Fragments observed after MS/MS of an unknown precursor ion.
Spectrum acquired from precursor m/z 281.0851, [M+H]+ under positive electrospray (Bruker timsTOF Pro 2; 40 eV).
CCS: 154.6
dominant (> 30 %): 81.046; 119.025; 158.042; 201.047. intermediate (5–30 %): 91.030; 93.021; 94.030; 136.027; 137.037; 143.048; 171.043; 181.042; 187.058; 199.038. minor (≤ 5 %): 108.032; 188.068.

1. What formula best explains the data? C12H10F2N4O2
2. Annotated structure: O=C(Nc1cccc(OCC(F)F)n1)c1ccnnc1
